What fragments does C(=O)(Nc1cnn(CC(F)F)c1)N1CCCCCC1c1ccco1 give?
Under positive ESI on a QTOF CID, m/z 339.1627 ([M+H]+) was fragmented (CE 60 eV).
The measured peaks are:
S [30-100%]: 77.039	79.054	81.034	98.097
M [5-30%]: 81.045	81.070	91.055	92.031	93.070	94.046	101.051	111.036	121.058	148.068	154.042	174.048
